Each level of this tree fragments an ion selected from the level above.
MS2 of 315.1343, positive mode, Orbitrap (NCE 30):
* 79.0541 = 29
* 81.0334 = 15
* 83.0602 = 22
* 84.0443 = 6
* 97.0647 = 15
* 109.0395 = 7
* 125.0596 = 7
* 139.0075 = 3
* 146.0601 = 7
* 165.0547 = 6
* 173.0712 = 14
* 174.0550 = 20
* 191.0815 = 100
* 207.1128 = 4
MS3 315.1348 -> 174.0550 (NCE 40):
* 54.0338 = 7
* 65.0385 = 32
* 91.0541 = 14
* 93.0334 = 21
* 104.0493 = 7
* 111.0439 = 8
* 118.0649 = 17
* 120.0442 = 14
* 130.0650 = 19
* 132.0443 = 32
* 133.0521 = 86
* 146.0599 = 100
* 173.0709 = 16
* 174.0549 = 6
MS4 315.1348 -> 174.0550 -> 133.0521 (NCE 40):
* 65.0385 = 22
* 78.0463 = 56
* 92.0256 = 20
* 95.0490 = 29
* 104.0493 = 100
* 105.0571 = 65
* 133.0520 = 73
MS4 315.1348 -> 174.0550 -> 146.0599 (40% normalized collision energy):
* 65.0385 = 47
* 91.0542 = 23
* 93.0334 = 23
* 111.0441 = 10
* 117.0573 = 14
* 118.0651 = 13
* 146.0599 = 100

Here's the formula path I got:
C17H19N2O4+ -(C7H11NO2)-> C10H8NO2+ -(C2HO)-> C8H7NO+
C17H19N2O4+ -(C7H11NO2)-> C10H8NO2+ -(CO)-> C9H8NO+
What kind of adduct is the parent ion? [M+H]+. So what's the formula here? C17H18N2O4. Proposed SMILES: c1ccc2c(c1)OCC(Cc1noc(C3CC4CCC3O4)n1)O2.
